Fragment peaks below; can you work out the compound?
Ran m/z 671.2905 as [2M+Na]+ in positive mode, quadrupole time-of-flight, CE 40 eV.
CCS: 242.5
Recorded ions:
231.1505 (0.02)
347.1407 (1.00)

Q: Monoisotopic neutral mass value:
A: 324.1508
Q: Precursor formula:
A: C32H48N4NaO6S2+
Q: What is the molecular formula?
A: C16H24N2O3S
Q: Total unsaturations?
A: 6
Q: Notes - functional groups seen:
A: sulfone; urea; benzene ring
Q: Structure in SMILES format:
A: CCS(=O)(=O)CC(C)N(C)C(=O)NC1CC1c1ccccc1
Q: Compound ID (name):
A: 3-[1-(ethanesulfonyl)propan-2-yl]-3-methyl-1-(2-phenylcyclopropyl)urea
